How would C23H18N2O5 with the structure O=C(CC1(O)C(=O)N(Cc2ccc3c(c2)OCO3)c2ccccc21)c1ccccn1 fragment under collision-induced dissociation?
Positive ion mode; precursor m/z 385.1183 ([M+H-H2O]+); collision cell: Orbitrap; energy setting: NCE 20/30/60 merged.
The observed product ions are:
ions <- data.frame(masses = c(79.054, 95.049, 96.044, 124.039, 135.044, 240.065, 263.081, 385.118),
  heights = c(4, 3, 12, 6, 100, 6, 9, 54),
  assignment = c("C6H7+", "C6H7O+", NA, NA, "C8H7O2+", "C14H10NO3+", "C16H11N2O2+", "C23H17N2O4+"))
